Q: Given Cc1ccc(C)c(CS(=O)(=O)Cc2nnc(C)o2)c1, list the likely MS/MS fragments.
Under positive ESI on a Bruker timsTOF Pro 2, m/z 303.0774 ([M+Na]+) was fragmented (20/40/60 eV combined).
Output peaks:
77.0387/6 = C6H5+
91.0546/22 = C7H7+
93.0711/2 = C7H9+
103.0543/3 = C8H7+
104.0615/2 = C8H8+
115.0563/4
117.0710/4 = C9H9+
119.0858/100 = C9H11+
120.0299/12 = C4H5N2NaO+
121.0374/3 = C4H6N2NaO+
303.0786/17 = C13H16N2NaO3S+
